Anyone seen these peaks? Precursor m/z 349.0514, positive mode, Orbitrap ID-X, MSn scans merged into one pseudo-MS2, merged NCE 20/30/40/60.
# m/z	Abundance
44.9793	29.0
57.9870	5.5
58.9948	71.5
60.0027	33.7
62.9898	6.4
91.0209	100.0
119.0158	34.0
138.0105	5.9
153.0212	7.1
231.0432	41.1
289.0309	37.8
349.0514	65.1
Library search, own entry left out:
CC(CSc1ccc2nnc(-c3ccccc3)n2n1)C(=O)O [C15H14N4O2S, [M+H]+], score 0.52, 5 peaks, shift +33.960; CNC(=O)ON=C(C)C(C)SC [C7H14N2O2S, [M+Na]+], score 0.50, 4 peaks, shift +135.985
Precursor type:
[M+H]+
Formula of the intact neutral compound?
C15H13ClN4O2S
Give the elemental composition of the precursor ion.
C15H14ClN4O2S+
Major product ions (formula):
289.0309 C13H10ClN4S+, 231.0432 C11H8ClN4+, 119.0158 C4H7O2S+, 91.0209 C3H7OS+, 60.0027 C2H4S+, 58.9948 C2H3S+, 57.9870 C2H2S+
Please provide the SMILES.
COC(=O)C(C)Sc1ccc2nnc(-c3ccc(Cl)cc3)n2n1
